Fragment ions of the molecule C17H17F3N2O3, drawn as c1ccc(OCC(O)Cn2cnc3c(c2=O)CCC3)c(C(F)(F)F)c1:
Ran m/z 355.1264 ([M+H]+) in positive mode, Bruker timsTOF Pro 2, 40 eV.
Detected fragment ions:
82.066 (6); 103.055 (4); 109.077 (11); 110.061 (34); 123.067 (3); 131.050 (14); 137.071 (100); 150.079 (9); 151.056 (3); 159.044 (10); 161.071 (4); 175.087 (9); 177.103 (2); 179.051 (5); 193.097 (11); 315.115 (6); 355.128 (2)
